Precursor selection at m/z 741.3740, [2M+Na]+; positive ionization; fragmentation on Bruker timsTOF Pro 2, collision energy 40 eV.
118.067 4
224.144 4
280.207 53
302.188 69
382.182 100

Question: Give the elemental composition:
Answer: C21H29NO2S
Question: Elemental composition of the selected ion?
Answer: C42H58N2NaO4S2+
Question: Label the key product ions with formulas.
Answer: 382.182 C21H29NNaO2S+; 302.188 C20H25NNa+; 118.067 C8H8N+
Question: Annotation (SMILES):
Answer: Cc1cc(C(C)(C)C)cc(C)c1CNc1ccccc1CS(C)(=O)=O
